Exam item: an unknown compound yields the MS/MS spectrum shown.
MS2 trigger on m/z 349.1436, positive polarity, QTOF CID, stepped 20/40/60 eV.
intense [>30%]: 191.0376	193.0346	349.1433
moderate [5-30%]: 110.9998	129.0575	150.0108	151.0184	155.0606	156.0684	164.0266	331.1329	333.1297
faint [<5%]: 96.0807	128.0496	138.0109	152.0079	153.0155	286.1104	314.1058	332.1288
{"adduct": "[M+H]+", "neutral_losses": "H2O (water) to 331.1329", "formula": "C17H21ClN4O2", "smiles": "NC(=O)CC1(O)CCCN(Cc2ccn(-c3ccc(Cl)cc3)n2)C1"}
